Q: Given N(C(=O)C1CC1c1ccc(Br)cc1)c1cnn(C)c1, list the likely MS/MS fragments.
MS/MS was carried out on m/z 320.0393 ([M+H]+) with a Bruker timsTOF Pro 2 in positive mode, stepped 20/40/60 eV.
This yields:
strong (>30%): 115.055 [C9H7+] 116.062 [C9H8+] 144.058 [C8H6N3+] 320.040 [C14H15BrN3O+]
medium (5-30%): 98.072 [C4H8N3+]
weak (<5%): 96.056 [C4H6N3+] 124.051 [C5H6N3O+] 164.083 [C8H10N3O+]
Ion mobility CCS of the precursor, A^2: 179.3
